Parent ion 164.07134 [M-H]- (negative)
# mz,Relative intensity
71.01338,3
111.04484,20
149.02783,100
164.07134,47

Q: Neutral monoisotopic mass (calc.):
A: 165.0790
Q: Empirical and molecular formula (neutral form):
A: C9H11NO2
Q: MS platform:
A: Orbitrap ID-X
Q: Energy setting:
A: 30% (normalized)
